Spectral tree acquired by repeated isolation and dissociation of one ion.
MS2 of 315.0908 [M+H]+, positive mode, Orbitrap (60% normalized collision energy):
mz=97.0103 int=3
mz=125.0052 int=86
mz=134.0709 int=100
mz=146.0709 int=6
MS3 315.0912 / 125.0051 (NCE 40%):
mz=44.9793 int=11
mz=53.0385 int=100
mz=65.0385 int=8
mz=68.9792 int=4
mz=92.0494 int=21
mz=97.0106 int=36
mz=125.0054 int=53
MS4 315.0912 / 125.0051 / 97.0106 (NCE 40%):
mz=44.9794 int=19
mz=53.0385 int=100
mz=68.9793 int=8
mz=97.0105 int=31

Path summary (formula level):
C15H15N4O2S+, minus C9H10N4O gives C6H5OS+, minus CO gives C5H5S+
{"formula": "C15H14N4O2S", "name": "N-(1H-1,3-BENZODIAZOL-2-YL)-2-[(3-METHYLTHIOPHEN-2-YL)FORMAMIDO]ACETAMIDE", "smiles": "Cc1ccsc1C(=O)NCC(=O)Nc1nc2ccccc2[nH]1"}
